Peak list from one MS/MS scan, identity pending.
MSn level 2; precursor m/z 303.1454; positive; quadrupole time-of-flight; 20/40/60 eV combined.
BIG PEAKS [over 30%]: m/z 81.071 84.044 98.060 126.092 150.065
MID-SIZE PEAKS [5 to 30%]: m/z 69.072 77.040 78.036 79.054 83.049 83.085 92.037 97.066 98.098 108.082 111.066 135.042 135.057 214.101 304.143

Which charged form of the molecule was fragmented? [M+H]+
Annotated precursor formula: C15H19N4O3+
Fragment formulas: 150.065 C7H8N3O+, 126.092 C7H12NO+, 84.044 C4H6NO+
Loss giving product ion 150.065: C8H11NO2
Which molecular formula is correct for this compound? C15H18N4O3
double_bond_equivalents: 9
Annotated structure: COc1ncccc1-c1noc(C2(C(C)C)CNC(=O)C2)n1
